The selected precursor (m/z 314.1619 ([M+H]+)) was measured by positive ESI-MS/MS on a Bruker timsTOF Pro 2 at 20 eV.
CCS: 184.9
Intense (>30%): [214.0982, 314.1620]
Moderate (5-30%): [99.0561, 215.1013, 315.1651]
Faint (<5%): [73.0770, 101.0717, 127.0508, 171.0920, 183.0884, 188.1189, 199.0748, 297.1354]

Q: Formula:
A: C16H19N5O2
Q: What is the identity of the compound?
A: N-[1-(2,4-dimethylphenyl)-1H-pyrazol-4-yl]-3-oxopiperazine-1-carboxamide
Q: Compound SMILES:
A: Cc1ccc(-n2cc(NC(=O)N3CCNC(=O)C3)cn2)c(C)c1
